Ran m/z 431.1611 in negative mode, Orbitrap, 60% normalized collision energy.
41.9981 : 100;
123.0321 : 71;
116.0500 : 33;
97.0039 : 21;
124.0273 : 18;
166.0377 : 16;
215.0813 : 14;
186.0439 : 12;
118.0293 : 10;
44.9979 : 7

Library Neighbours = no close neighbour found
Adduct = [M+HCOO]-
Neutral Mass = 386.1642
Formula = C21H23FN2O4
Fragments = 215.0813 C12H11N2O2-, 166.0377 C7H6N2O3-, 123.0321 C6H5NO2-, 116.0500 C8H6N-, 41.9981 CNO-
Smiles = CC(NC(=O)C(Cc1ccccc1)NC(=O)OCc1ccccc1)C(=O)CF
